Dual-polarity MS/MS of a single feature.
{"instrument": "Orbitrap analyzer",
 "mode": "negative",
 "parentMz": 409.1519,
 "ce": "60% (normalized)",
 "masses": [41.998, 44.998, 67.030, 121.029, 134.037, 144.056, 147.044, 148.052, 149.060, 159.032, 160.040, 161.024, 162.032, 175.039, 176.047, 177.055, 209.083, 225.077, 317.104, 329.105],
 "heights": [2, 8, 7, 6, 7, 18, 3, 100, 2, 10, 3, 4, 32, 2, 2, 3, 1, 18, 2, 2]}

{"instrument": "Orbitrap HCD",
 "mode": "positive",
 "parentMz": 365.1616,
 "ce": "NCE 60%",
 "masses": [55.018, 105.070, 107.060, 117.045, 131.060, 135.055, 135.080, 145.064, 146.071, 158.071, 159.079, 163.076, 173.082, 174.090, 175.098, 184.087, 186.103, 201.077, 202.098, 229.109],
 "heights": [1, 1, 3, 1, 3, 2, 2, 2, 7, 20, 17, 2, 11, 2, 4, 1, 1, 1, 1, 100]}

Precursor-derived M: 364.1537 from 409.1519 as [M+HCOO]-, 364.1543 from 365.1616 as [M+H]+.
Q: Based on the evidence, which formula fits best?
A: C20H20N4O3
Q: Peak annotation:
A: from the [M+H]+ precursor, 229.109 C12H13N4O+, 173.082 C9H9N4+, 159.079 C9H9N3+, 158.071 C9H8N3+, 146.071 C8H8N3+
Q: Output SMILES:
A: COc1ccc2c(c1)CC(C(=O)NCc1ccnc(-n3ccnc3)c1)CO2
